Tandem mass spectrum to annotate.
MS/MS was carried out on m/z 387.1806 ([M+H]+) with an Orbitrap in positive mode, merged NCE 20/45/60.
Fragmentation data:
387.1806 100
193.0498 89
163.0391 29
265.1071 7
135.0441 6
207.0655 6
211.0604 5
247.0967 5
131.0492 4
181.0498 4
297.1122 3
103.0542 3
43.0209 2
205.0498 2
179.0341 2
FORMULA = C22H26O6
SMILES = COc1cc(OC)c2c(c1CC(O)C(C)(C)O)OC(c1ccccc1)CC2=O
NAME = 8-(2,3-dihydroxy-3-methylbutyl)-5,7-dimethoxy-2-phenyl-2,3-dihydrochromen-4-one
